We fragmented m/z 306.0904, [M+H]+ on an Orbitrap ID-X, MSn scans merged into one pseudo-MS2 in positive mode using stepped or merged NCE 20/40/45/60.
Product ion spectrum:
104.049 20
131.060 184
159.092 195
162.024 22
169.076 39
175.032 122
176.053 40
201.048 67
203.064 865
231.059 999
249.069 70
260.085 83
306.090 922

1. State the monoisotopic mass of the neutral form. 305.0834
2. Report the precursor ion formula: C14H16N3O3S+
3. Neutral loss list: CH2O2 (formic acid (or H2O + CO)) to 260.085, C2H5NO2 (glycine) to 231.059
4. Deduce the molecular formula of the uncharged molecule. C14H15N3O3S
5. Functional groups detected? carboxylic acid; amide; pyridine; thiophene
6. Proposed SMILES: Nc1c(C(=O)NCC(=O)O)sc2nc3c(cc12)CCCC3
